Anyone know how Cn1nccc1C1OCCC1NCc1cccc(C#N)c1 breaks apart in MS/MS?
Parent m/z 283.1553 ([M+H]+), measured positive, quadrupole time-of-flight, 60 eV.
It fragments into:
83.0613 52 C4H7N2+
89.0395 27 C7H5+
95.0615 100 C5H7N2+
109.0764 2 C6H9N2+
111.0560 3 C5H7N2O+
113.0721 13 C5H9N2O+
116.0504 66 C8H6N+
Collision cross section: 159.6
